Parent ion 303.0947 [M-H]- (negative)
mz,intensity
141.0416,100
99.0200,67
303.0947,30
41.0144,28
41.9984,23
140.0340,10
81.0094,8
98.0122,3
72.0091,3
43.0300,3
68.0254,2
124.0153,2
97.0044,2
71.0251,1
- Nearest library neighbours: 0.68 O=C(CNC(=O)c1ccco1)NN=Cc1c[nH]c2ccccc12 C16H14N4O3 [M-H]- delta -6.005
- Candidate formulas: C10H16N4O7 (+0.3 ppm), C13H21ClN2O2S (+2.5 ppm), C9H20O11 (+4.7 ppm); 28 CHNOPSFCl formulas within 5 ppm
- What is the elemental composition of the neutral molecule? C10H16N4O7
- Degrees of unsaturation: 5
- What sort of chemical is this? Organooxygen compounds
- Proposed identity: Vicine
- Identify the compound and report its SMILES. c1(N)nc(=O)c(OC2OC(CO)C(O)C(O)C2O)c(N)[nH]1
- Instrument: Orbitrap ID-X, MSn scans merged into one pseudo-MS2
- Energy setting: NCE 20/30/40/60 merged
